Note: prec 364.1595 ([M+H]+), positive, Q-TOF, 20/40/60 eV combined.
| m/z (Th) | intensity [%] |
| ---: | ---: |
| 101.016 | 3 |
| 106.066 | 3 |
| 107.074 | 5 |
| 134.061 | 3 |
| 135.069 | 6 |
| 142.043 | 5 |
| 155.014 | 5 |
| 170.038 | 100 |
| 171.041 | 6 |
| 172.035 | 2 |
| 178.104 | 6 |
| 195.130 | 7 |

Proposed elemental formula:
C19H23ClFN3O
Structure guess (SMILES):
COc1ncc(C(C)NC2CCN(c3cccc(F)c3)CC2)cc1Cl
Assigned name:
N-[1-(5-chloro-6-methoxypyridin-3-yl)ethyl]-1-(3-fluorophenyl)piperidin-4-amine
